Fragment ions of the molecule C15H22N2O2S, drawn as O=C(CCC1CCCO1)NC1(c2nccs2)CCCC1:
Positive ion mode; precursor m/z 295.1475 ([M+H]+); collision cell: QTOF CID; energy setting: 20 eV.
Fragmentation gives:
# Large, 30-100%
152.0535; 127.0759; 295.1484
# Medium, 5-30%
144.1025; 169.0796
# Small, 0-5%
85.0288
